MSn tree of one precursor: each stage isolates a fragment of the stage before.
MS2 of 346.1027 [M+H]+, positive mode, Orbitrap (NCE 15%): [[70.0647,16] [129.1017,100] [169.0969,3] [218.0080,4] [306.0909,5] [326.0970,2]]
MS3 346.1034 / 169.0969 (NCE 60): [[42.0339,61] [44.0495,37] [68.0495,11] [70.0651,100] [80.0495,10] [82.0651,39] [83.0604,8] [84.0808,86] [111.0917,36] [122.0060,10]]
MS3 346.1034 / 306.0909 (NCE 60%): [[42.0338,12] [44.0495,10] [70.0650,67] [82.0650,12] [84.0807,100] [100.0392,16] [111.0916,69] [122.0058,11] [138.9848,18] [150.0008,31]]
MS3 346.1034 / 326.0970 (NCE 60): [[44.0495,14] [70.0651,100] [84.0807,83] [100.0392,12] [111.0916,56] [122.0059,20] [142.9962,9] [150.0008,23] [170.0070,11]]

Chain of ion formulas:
C14H18F2N3O3S+, minus C6H5F2NOS gives C8H13N2O2+
C14H18F2N3O3S+, minus F2H2 gives C14H16N3O3S+
C14H18F2N3O3S+, minus FH gives C14H17FN3O3S+
formula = C14H17F2N3O3S
smiles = CNC(=O)C1CCCN1C(=O)CNC(=O)c1ccsc1C(F)F
